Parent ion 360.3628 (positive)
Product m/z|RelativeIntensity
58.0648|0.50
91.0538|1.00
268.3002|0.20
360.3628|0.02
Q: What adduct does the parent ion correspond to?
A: [M]+
Q: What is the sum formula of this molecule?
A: C25H46N+
Q: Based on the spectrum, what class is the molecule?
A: Phenylmethylamines
Q: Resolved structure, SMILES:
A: CCCCCCCCCCCCCCCC[N+](C)(C)Cc1ccccc1
Q: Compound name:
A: Cetalkonium
Q: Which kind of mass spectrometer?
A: Orbitrap ID-X
Q: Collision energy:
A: NCE 45%
